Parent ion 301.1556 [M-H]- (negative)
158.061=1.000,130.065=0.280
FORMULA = C17H22N2O3
GROUPS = amide, alcohol, benzene ring, pyridine
SMILES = CC(C)C(C)(O)CNC(=O)c1c(C)c(=O)[nH]c2ccccc12
INSTRUMENT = Bruker timsTOF Pro 2
COLLISION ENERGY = 40 eV
CCS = 194.0
